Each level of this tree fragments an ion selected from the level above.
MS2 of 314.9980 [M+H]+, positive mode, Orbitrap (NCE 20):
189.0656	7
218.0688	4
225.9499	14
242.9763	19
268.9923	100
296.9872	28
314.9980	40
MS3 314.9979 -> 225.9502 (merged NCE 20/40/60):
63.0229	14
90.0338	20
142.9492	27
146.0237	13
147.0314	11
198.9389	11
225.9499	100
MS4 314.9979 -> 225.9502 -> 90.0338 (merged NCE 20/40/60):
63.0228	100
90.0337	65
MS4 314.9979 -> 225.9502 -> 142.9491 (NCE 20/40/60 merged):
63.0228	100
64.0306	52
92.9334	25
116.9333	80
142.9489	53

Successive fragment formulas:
C11H12BrN2O4+ -(C3H7NO2)-> C8H5BrNO2+ -(C3HNO2)-> C5H4Br+
Which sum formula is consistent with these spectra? C11H11BrN2O4. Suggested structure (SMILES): CC(O)C(=O)NN=Cc1cc2c(cc1Br)OCO2.
